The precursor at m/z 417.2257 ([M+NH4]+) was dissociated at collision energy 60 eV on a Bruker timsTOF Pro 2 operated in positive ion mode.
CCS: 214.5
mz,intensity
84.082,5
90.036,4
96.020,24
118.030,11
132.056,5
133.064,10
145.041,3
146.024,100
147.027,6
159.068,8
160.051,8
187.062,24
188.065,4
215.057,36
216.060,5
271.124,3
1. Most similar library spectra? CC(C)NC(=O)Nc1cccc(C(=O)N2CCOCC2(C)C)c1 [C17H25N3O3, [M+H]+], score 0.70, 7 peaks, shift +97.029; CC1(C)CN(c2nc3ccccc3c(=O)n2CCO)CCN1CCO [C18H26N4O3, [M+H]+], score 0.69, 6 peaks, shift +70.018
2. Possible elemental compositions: C20H25N5O4 (+3.1 ppm), C14H30FN5O5S (-8.3 ppm), C13H30N5O7P (+9.0 ppm); 80 CHNOPSFCl formulas within 10 ppm
3. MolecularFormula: C20H25N5O4
4. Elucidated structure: C1CCCC(C(=O)O)N1C(=O)c1cccc(NC(=O)c2ncn(C(C)(C)C)n2)c1
